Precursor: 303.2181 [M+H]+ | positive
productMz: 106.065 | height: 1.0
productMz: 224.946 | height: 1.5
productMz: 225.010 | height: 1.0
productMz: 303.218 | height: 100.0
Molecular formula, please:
C17H26N4O
Double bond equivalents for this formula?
7
Present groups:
tertiary amine; pyrrolidine; pyrimidine
What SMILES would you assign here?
N(c1cc(C)nc(C2CC2)n1)C1CCN(C2CCOCC2)C1
Instrument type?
Orbitrap ID-X
CE:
20% (normalized)
